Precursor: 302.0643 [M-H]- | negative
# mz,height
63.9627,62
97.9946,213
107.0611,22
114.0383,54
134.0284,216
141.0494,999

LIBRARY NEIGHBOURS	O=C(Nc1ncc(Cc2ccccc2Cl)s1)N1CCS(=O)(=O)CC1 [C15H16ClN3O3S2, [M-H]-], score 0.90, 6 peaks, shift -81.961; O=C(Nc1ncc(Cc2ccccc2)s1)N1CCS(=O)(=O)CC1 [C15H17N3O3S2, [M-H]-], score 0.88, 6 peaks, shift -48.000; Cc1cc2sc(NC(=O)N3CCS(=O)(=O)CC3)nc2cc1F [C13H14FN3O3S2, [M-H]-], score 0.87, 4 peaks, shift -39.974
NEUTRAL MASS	303.0711
CANDIDATE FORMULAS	C11H17N3O3S2 (+1.5 ppm), C10H14ClN5O4 (-6.1 ppm), C8H19Cl2N5OS (+9.4 ppm); 51 CHNOPSFCl formulas within 10 ppm
FORMULA	C11H17N3O3S2
SMILES	CCCc1cnc(NC(=O)N2CCS(=O)(=O)CC2)s1
INSTRUMENT	Bruker timsTOF Pro 2
COLLISION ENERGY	40 eV
CCS	172.3
